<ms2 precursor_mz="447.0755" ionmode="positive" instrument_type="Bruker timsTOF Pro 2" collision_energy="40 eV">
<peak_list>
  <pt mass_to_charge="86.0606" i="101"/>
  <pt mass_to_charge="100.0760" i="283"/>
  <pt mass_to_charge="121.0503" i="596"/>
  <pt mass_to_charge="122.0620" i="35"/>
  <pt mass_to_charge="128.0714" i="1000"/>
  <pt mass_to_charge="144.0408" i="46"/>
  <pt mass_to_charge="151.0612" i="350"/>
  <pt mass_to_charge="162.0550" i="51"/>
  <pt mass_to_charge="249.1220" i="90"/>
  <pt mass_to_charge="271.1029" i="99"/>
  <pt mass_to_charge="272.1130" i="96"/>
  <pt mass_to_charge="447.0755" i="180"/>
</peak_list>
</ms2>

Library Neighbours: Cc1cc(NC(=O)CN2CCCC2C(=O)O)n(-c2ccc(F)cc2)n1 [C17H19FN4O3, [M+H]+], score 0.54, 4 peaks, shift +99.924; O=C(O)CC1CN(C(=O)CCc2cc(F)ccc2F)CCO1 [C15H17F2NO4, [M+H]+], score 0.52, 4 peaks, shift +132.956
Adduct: [M+Na]+
Neutral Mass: 424.0860
Candidate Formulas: C19H21ClN2O5S (+0.7 ppm), C17H23ClFO7P (+2.1 ppm), C11H16F4N4O9 (+2.2 ppm), C19H18ClFN2O6 (+6.0 ppm), C22H23Cl2FOS (+7.6 ppm); 276 CHNOPSFCl formulas within 10 ppm
Formula: C19H21ClN2O5S
Fragments: 162.0550 C9H8NO2+; 144.0408 C7H7NNaO+; 128.0714 C6H10NO2+; 100.0760 C5H10NO+; 86.0606 C4H8NO+
Diagnostic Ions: 100.0760 = methylene-morpholinium
Rdbe: 10
Name: 4-chloro-N-methyl-N-{4-[2-(morpholin-4-yl)-2-oxoethoxy]phenyl}benzene-1-sulfonamide
Smiles: CN(c1ccc(OCC(=O)N2CCOCC2)cc1)S(=O)(=O)c1ccc(Cl)cc1
